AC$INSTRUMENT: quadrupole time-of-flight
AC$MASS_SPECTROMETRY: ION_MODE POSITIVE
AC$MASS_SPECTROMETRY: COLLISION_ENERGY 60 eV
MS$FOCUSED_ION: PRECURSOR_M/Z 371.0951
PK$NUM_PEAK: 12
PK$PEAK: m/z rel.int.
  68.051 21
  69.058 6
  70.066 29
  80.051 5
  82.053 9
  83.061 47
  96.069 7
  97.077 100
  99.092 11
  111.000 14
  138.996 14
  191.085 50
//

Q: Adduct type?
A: [M+H]+
Q: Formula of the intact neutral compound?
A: C15H19ClN4O3S
Q: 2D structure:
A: CCS(=O)(=O)N1CCN(Cc2noc(-c3cccc(Cl)c3)n2)CC1
Q: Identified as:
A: 1-{[5-(3-chlorophenyl)-1,2,4-oxadiazol-3-yl]methyl}-4-(ethanesulfonyl)piperazine
